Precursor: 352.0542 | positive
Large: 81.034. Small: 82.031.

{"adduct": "[M+H]+", "neutral_mass": "351.0460", "formula": "C13H13N5O3S2", "fragments": "81.034 C5H5O+", "name": "2-[(5-{[(furan-2-yl)methyl]amino}-1,3,4-thiadiazol-2-yl)sulfanyl]-N-(3-methyl-1,2-oxazol-5-yl)acetamide", "smiles": "Cc1cc(NC(=O)CSc2nnc(NCc3ccco3)s2)on1", "instrument": "Bruker timsTOF Pro 2", "collision_energy": "60 eV", "ccs": "183.3"}
